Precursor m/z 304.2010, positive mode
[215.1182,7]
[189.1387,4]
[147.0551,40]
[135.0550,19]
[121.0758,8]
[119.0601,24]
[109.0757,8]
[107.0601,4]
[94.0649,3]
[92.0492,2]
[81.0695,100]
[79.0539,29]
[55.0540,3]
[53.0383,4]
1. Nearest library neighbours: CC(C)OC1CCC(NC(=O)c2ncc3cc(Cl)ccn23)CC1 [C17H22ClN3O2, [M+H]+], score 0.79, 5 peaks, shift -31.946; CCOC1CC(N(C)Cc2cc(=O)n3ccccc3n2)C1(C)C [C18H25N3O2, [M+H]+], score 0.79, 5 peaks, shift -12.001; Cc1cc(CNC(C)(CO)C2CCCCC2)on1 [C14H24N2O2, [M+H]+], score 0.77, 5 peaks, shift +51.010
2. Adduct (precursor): [M+H]+
3. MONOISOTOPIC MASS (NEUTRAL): 303.1947
4. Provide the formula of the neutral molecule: C17H25N3O2
5. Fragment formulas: 147.0551 C8H7N2O+, 135.0550 C7H7N2O+, 119.0601 C7H7N2+, 81.0695 C6H9+, 79.0539 C6H7+
6. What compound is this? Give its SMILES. CC(O)CCNC(=O)Nc1ccccc1N1CC2CCC1C2
7. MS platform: Orbitrap ID-X
8. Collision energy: NCE 60
